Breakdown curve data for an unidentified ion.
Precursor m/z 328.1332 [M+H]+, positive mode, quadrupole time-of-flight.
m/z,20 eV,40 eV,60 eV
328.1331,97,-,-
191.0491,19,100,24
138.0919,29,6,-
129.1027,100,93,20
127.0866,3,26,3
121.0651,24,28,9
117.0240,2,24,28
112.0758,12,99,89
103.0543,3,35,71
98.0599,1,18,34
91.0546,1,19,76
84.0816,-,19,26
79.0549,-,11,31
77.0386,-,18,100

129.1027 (C6H13N2O+) rules the low-energy spectrum, and 77.0386 (C6H5+) rules the high-energy one.
Neutral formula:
C14H21N3O4S
Deduced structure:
CN1CC(NS(=O)(=O)N2CCCC2c2ccco2)CCC1=O
